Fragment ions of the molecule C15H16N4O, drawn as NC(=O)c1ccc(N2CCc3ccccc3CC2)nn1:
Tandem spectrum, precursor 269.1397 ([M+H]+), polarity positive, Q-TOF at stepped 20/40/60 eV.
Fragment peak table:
dominant, above 30% of base peak: 269.1405
intermediate, 5-30%: 91.0545 115.0544 116.0621 129.0698 131.0859 151.0616 252.1134
Ion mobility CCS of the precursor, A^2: 160.3
